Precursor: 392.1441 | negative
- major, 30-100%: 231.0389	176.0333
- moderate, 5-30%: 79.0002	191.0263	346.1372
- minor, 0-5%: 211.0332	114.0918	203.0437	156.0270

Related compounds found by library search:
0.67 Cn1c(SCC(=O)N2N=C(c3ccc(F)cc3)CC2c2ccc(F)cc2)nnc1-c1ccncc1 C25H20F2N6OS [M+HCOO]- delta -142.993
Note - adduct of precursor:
[M+HCOO]-
Neutral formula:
C15H20F3N3O3
Proposed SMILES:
CCC1CN(C(=O)NCc2ccnc(OCC(F)(F)F)c2)CCO1
Instrument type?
Bruker timsTOF Pro 2
Energy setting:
40 eV
Collision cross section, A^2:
192.0
